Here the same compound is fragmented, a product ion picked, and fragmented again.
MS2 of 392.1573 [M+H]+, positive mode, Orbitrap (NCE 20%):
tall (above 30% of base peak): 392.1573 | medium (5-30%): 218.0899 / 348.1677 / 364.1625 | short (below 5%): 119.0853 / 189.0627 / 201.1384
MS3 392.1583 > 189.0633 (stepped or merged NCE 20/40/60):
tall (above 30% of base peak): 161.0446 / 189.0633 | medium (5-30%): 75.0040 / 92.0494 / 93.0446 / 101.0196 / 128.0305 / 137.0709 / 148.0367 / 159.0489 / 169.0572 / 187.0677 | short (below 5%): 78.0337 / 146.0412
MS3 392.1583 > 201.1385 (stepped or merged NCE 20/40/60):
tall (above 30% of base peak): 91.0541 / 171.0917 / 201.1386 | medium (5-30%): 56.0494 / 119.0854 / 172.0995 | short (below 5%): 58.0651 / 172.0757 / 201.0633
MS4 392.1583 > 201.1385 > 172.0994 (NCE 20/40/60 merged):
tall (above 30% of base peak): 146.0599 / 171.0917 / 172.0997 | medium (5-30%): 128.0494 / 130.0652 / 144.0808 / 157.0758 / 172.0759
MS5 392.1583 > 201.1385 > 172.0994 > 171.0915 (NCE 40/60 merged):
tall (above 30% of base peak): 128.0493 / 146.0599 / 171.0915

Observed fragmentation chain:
C20H21F3N3O2+ -(C12H13NO2)-> C8H8F3N2+
C20H21F3N3O2+ -(C7H4F3NO2)-> C13H17N2+ -(C2H5)-> C11H12N2+ -(H)-> C11H11N2+
FORMULA: C20H20F3N3O2
SMILES: CCC(C(=O)N1CCN(c2ccnc(C(F)(F)F)c2)C(=O)C1)c1ccccc1
